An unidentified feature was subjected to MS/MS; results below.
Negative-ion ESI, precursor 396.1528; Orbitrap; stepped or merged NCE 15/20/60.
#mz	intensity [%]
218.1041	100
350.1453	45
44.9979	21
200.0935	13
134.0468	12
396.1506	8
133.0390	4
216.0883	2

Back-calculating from [M+HCOO]-, 396.1528 - 44.9982 yields a neutral mass of 351.1546 Da.
Of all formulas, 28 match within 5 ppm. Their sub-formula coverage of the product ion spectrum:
C15H21N5O5 +0.9 ppm, 100%
C15H29NO4S2 +2.3 ppm, 92%
C11H25F3N3O4P +3.2 ppm, 92%
C14H25NO9 +4.7 ppm, 92%
C16H22FN5OS +4.8 ppm, 100%
Parsimony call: C15H21N5O5 (+0.9 ppm, RDBE 8) beats C16H22FN5OS, which covers the fragments equally but needs more heteroatom kinds.
Identify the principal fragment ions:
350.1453 C15H20N5O5-, loss of formic acid from the adduct (CH2O2)
218.1041 C10H12N5O-, loss of C6H10O6
200.0935 C10H10N5-, loss of C6H12O7
134.0468 C5H4N5-, loss of C11H18O7; deprotonated adenine
133.0390 C5H3N5-, loss of C11H19O7
Annotated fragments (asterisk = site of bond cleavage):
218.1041 *n1cnc2c(NC3CCCC3O)ncnc21
200.0935 *C1CCCC1Nc1ncnc2c1ncn2*
134.0468 *Nc1ncnc2c1ncn2*
133.0390 *Nc1ncnc2c1ncn2*
Class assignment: Nucleosides, nucleotides, and analogues / Purine nucleosides
Compound: N-2-Hydroxycyclopentyladenosine. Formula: C15H21N5O5. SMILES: OCC1OC(n2cnc3c(NC4CCCC4O)ncnc32)C(O)C1O.
